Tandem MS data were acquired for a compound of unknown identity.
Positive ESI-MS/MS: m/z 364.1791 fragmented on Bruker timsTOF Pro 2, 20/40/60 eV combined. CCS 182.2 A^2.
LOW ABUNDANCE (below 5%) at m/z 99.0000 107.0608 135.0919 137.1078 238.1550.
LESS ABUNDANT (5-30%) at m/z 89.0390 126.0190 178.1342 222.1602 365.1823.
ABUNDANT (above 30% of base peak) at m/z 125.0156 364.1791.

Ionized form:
[M+H]+
What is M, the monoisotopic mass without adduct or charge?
363.1714
What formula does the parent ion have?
C19H27ClN3O2+
Propose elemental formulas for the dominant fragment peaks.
222.1602 C12H20N3O+; 178.1342 C10H16N3+; 125.0156 C7H6Cl+
What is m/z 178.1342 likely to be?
C10H16N3+
To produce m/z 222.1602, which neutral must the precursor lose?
C7H7ClO
Which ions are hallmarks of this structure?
125.0156 = chlorobenzyl
Formula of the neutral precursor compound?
C19H26ClN3O2
Q: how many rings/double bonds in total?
8
Groups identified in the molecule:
alcohol, tertiary amine, benzene ring, piperidine, pyrazole, aryl chloride
Identify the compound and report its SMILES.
Cn1nccc1C1CCN(CC(O)COCc2ccccc2Cl)CC1
